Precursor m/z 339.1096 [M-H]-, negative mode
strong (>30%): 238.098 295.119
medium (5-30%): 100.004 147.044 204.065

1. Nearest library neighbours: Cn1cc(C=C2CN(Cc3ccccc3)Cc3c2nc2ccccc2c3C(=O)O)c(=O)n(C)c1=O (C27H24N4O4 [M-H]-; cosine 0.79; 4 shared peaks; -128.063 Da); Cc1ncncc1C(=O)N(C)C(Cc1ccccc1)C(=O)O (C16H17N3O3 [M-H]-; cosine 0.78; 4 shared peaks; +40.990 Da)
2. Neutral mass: 340.1172
3. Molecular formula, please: C17H16N4O4
4. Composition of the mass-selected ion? C17H15N4O4-
5. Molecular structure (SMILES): O=C(O)CNC(=O)c1c(=O)cc(CCc2ccccc2)n2[nH]cnc12
6. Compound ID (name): Enarodustat
7. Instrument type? Orbitrap ID-X
8. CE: NCE 30
